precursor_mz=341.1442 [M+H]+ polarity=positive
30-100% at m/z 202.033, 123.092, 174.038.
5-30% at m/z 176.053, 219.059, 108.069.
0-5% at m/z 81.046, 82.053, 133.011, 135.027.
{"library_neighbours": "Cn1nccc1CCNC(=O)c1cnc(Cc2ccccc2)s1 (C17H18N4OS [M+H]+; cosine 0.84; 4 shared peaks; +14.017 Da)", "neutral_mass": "340.1358", "formula": "C18H20N4OS", "groups": "amide, benzene ring, imidazole, thiazole", "smiles": "Cc1nc(-c2ccc(C(=O)NC(c3ncc[nH]3)C(C)C)cc2)cs1", "name": "N-[(1S)-1-(1H-imidazol-2-yl)-2-methylpropyl]-4-(2-methyl-1,3-thiazol-4-yl)benzamide", "instrument": "Bruker timsTOF Pro 2", "collision_energy": "40 eV", "ccs": "191.2"}
